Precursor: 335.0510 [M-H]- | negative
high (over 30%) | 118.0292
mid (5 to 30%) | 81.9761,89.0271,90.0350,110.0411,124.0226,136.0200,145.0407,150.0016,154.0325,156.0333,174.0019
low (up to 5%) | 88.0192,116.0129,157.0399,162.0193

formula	C15H13FN2O4S
precursor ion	C15H12FN2O4S-
smiles	O=C(O)c1ccc(F)c(NC(=O)c2cnc(C3CCCO3)s2)c1
instrument	Bruker timsTOF Pro 2
collision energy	60 eV
ccs	178.7
